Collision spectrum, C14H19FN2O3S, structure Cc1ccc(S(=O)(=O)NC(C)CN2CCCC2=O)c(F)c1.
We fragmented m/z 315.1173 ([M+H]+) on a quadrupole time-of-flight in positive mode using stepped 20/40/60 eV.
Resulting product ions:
mass/charge|INTENSITY (%)|ion
69.034|8|C4H5O+
98.060|4|C5H8NO+
98.097|8|C6H12N+
125.108|5|C7H13N2+
126.092|100|C7H12NO+
315.118|18|C14H20FN2O3S+
